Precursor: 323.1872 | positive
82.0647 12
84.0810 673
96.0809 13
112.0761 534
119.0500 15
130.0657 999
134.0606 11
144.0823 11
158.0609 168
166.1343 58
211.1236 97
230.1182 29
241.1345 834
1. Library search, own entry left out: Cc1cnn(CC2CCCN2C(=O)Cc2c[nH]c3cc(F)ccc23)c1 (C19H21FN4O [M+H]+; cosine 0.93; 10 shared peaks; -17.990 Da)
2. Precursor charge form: [M+H]+
3. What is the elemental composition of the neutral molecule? C19H22N4O
4. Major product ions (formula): 241.1345 C15H17N2O+, 158.0609 C10H8NO+, 130.0657 C9H8N+, 112.0761 C6H10NO+, 84.0810 C5H10N+
5. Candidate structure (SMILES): Cc1cnn(CC2CCCN2C(=O)Cc2c[nH]c3ccccc23)c1
6. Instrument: Bruker timsTOF Pro 2
7. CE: 40 eV
8. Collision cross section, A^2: 176.0
